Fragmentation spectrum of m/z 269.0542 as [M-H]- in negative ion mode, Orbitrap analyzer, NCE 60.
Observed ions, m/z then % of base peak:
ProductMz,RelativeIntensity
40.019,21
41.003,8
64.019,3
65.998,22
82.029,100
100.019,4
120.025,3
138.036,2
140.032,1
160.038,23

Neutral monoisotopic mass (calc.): 270.0616
What's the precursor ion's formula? C12H8F3N2O2-
Which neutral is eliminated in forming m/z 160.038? C5H3NO2
Best-fit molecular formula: C12H9F3N2O2
State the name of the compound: leflunomide
Structure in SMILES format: Cc1oncc1C(=O)Nc1ccc(C(F)(F)F)cc1
